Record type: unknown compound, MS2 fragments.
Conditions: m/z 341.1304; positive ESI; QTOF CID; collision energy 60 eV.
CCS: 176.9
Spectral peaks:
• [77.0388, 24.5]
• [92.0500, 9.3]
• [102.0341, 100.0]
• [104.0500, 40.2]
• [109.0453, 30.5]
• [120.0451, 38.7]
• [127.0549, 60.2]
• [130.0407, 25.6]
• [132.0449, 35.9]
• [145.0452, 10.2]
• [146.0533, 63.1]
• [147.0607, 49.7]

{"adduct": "[M+H]+", "formula": "C19H17FN2O3", "smiles": "N#Cc1ccccc1OCC(=O)N1CC(O)CC1c1cccc(F)c1", "name": "2-{2-[2-(3-fluorophenyl)-4-hydroxypyrrolidin-1-yl]-2-oxoethoxy}benzonitrile"}
